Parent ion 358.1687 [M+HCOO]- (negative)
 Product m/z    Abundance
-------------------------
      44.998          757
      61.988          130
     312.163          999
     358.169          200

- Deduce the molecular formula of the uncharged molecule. C16H27NO3S
- Which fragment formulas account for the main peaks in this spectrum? 312.163 C16H26NO3S-
- Calc. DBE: 4
- What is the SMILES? O=C(NC1CCS(=O)(=O)CC1)C1CCC2CCCCC2C1
- Instrument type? Orbitrap ID-X
- CE: NCE 15%
